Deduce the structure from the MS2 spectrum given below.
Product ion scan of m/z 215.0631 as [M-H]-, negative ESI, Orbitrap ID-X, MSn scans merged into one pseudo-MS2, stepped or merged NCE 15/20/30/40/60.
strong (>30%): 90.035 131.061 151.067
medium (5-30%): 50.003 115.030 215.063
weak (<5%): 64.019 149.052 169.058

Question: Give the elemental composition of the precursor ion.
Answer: C9H9F2N2O2-
Question: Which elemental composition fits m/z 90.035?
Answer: C6H4N-
Question: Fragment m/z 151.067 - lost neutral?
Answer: CHFO2
Question: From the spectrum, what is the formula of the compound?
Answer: C9H10F2N2O2
Question: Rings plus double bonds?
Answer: 5
Question: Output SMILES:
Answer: c12c(c(C(F)F)nn1CC(=O)O)CCC2
